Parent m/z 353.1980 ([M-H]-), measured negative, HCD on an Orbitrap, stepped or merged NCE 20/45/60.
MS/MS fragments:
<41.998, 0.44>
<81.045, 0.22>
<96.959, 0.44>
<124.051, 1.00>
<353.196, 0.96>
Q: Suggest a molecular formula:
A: C20H26N4O2
Q: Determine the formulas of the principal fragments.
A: 41.998 CNO-
Q: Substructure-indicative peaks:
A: 41.998 = cyanate
Q: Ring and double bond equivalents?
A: 10
Q: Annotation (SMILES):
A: N1(C2CN(C(=O)c3cc(C)[nH]n3)CCC2(O)c2ccccc2)CCCC1
Q: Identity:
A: 1-(3-METHYL-1H-PYRAZOLE-5-CARBONYL)-4-PHENYL-3-(PYRROLIDIN-1-YL)PIPERIDIN-4-OL
